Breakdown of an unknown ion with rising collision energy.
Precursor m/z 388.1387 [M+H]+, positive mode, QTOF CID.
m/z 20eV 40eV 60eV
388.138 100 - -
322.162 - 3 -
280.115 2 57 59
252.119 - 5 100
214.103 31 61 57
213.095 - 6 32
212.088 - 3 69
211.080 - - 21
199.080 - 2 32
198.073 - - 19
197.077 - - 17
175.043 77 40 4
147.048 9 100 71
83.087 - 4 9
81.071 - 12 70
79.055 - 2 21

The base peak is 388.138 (C21H23FNO3S+) when the collision energy is low and 252.119 (C17H15FN+) when it is high.
{"formula": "C21H22FNO3S", "smiles": "O=C(CC1CCCS(=O)(=O)C1)N1CCc2cc(-c3cccc(F)c3)ccc21"}
